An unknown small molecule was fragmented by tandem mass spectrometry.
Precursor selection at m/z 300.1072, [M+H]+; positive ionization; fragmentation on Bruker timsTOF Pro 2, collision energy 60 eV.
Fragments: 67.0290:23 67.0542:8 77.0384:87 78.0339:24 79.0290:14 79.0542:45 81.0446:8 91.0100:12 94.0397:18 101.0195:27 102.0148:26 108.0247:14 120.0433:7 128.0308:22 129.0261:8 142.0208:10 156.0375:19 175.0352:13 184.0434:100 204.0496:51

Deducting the [M+H]+ adduct from the precursor gives 300.1072 - 1.0073 = 299.0999 Da.
Q: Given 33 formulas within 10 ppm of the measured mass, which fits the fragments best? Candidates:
C14H16ClF2N3 -0.5 ppm, 88%
C12H12F3N5O +1.8 ppm, 100%
C15H11F2N5 +5.6 ppm, 100%
C12H15F2N5S -5.7 ppm, 100%
Although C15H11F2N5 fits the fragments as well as C12H12F3N5O does, the formula is C12H12F3N5O (+1.8 ppm, RDBE 8).
Diagnostic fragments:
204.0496 C6H5F3N5+, loss of C6H8O
184.0434 C6H4F2N5+, loss of C6H9FO
79.0542 C6H7+, loss of C6H6F3N5O
78.0339 C5H4N+, loss of C7H9F3N4O
77.0384 C6H5+, loss of C6H8F3N5O
Substructures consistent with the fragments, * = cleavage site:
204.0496 *Nc1ccc2nnc(C(F)(F)F)n2n1
79.0542 *CC1C=CC(*)C1
78.0339 *NC1C=CC(*)C1
77.0384 *CC1C=CC(*)C1
Formula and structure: C12H12F3N5O; OCC1C=CC(Nc2ccc3nnc(C(F)(F)F)n3n2)C1
